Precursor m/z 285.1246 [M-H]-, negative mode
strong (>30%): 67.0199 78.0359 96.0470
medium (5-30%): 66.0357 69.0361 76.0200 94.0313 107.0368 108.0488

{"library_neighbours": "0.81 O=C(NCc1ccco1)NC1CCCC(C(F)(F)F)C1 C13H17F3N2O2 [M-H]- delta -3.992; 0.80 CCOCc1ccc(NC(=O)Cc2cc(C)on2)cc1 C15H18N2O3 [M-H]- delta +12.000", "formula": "C16H18N2O3", "precursor_ion": "C16H17N2O3-", "fragments": "96.0470 C5H6NO-; 78.0359 C5H4N-; 67.0199 C4H3O-", "smiles": "Cc1ccc(C(=O)NCC(=O)NCc2ccco2)c(C)c1", "instrument": "Bruker timsTOF Pro 2", "collision_energy": "60 eV", "ccs": "173.5"}
